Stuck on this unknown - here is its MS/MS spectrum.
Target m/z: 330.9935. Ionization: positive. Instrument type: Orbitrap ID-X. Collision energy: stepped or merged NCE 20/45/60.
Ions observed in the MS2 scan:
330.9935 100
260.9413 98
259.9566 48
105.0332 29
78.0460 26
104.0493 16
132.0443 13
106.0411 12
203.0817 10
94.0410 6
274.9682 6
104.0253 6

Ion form [M+H]+; neutral M computed as 330.9935 - 1.0073 = 329.9862.
The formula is C11H11IN2O2 (-0.9 ppm, RDBE 7).
Fragment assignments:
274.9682 C8H8IN2O+, loss of C3H4O
203.0817 C11H11N2O2+, loss of hydrogen iodide (HI)
106.0411 C7H6O+, loss of C4H6IN2O
105.0332 C7H5O+, loss of C4H7IN2O
104.0253 C7H4O+, loss of C4H8IN2O
78.0460 C6H6+, loss of C5H6IN2O2
Putative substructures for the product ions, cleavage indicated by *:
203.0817 *c1cc(-c2nnc(CC)o2)ccc1OC
106.0411 *c1ccc(OC)c(*)c1
105.0332 *c1ccc(OC)c(*)c1
104.0253 *c1ccc(OC)c(*)c1
Thus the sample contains 2-ethyl-5-(3-iodo-4-methoxyphenyl)-1,3,4-oxadiazole (C11H11IN2O2), drawn as CCc1nnc(-c2ccc(OC)c(I)c2)o1.
